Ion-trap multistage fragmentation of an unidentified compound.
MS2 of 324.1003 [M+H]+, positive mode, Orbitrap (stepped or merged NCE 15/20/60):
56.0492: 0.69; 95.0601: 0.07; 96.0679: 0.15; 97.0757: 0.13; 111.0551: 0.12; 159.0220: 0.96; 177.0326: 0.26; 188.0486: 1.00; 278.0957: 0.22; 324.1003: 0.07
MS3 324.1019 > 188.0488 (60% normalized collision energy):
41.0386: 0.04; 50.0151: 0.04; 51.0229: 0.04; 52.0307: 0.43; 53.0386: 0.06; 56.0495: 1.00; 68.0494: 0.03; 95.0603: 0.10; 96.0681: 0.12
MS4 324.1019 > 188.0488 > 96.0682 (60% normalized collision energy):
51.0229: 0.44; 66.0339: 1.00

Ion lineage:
C14H18N3O4S+ -(C8H8O2)-> C6H10N3O2S+ -(CH2NO2S)-> C5H8N2+
Write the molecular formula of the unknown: C14H17N3O4S
Give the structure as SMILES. Cc1c(S(=O)(=O)NCC(C(=O)O)c2ccccc2)cnn1C
